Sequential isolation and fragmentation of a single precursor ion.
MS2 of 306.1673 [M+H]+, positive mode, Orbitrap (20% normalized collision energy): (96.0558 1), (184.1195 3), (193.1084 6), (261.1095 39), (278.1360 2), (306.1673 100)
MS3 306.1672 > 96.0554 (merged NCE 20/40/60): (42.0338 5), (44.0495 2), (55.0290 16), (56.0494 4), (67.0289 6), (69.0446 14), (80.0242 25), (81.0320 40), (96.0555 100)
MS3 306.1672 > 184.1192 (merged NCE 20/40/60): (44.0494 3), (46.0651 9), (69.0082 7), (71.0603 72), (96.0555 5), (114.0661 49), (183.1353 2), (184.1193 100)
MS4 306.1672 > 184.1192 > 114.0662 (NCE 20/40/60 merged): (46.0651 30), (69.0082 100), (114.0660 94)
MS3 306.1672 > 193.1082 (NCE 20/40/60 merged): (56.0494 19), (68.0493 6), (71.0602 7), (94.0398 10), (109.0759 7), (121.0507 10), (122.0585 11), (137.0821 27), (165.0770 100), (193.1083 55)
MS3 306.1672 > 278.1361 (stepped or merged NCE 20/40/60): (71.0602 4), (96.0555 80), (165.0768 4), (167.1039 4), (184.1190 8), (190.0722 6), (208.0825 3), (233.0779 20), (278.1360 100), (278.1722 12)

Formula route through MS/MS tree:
C13H20N7O2+ -(C6H6N2O)-> C7H14N5O+
C13H20N7O2+ -(C2H4)-> C11H16N7O2+
- Assigned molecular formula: C13H19N7O2
- Molecular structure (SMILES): CCOc1ccc(Oc2nc(N(C)C)nc(N(C)C)n2)nn1
